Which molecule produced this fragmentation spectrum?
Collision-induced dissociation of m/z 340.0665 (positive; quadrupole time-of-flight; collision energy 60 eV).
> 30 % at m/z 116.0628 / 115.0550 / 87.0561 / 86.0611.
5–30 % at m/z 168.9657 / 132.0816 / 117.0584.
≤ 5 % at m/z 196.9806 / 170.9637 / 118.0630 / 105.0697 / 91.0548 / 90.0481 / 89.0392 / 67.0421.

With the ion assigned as [M+H]+, the free molecule has mass 340.0665 - 1.0073 = 339.0592.
Elemental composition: C14H18BrN3O2, +2.9 ppm, RDBE 7.
Fragment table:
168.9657 C7H6Br+, loss of C7H13N3O2
132.0816 C9H10N+, loss of C5H9BrN2O2
116.0628 C9H8+, loss of C5H11BrN3O2
115.0550 C9H7+, loss of C5H12BrN3O2
90.0481 C7H6+, loss of C7H13BrN3O2
87.0561 C3H7N2O+, loss of C11H12BrNO
86.0611 C4H8NO+, loss of C10H11BrN2O
Cleaved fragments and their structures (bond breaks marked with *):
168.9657 *C(*)c1ccccc1Br
132.0816 *NC1CC1c1ccccc1*
116.0628 *c1ccccc1C1CC1*
115.0550 *c1ccccc1C1CC1*
The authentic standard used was N-[2-({[(1R,2S)-2-(2-bromophenyl)cyclopropyl]carbamoyl}amino)ethyl]acetamide, C14H18BrN3O2, SMILES CC(=O)NCCNC(=O)NC1CC1c1ccccc1Br.
